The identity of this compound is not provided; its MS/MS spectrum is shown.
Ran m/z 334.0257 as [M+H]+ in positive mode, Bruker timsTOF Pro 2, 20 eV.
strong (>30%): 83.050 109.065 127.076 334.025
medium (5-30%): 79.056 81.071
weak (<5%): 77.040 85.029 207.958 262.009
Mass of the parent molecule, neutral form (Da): 333.0176
Give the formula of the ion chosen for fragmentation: C13H15BrF2NO2+
MS2 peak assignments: 127.076 C7H11O2+; 109.065 C7H9O+; 83.050 C5H7O+; 81.071 C6H9+
The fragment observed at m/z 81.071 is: C6H9+
What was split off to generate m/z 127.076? C6H4BrF2N
Formula: C13H14BrF2NO2
From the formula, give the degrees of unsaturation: 6
Substructure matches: amide, benzene ring, aryl fluoride, aryl bromide
Give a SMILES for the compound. O=C(CCC1CCOC1)Nc1cc(Br)c(F)cc1F
